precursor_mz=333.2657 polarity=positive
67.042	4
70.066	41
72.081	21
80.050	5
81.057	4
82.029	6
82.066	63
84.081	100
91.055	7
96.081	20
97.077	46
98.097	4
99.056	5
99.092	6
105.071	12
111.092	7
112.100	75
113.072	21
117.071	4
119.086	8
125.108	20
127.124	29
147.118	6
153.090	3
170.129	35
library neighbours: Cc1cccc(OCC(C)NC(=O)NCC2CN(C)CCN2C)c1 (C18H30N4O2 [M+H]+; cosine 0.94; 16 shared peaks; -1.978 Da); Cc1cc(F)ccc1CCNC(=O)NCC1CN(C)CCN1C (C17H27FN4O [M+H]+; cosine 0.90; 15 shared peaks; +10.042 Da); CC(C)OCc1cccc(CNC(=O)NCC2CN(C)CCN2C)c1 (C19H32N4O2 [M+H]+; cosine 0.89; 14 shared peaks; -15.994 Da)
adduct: [M+H]+
candidate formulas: C19H32N4O (+2.4 ppm), C17H37N2O2P (-2.5 ppm), C19H40S2 (+3.9 ppm), C18H36O5 (+6.5 ppm); 8 CHNOPSFCl formulas within 10 ppm
formula: C19H32N4O
fragments: 170.129 C8H16N3O+; 127.124 C7H15N2+; 112.100 C6H12N2+; 97.077 C5H9N2+; 84.081 C5H10N+; 82.066 C5H8N+; 72.081 C4H10N+; 70.066 C4H8N+
smiles: CC(C)c1ccc(CCNC(=O)NCC2CN(C)CCN2C)cc1
instrument: Bruker timsTOF Pro 2
collision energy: 60 eV
ccs: 180.9
